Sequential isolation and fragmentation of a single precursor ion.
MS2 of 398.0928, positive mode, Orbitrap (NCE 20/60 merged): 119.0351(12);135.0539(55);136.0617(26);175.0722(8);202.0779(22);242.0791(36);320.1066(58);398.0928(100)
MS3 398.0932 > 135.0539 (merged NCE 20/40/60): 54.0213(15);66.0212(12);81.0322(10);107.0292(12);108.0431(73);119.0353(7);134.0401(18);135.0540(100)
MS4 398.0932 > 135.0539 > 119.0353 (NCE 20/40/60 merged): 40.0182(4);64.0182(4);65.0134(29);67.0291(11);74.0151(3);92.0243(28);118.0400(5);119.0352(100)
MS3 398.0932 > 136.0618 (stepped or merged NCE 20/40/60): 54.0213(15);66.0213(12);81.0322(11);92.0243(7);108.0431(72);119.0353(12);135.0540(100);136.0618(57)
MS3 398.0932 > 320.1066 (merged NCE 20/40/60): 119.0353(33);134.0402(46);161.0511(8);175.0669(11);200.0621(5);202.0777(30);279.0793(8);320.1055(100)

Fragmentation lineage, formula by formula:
C18H14ClFN7O+ -(C2H3ClO)-> C16H11FN7+
Q: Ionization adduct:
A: [M+H]+
Q: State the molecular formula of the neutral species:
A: C18H13ClFN7O
Q: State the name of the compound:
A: TM-N1324
Q: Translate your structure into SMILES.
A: c1(C)nn(-c2ncnc3nc[nH]c23)c2c1C(c1ccc(F)cc1Cl)CC(=O)N2
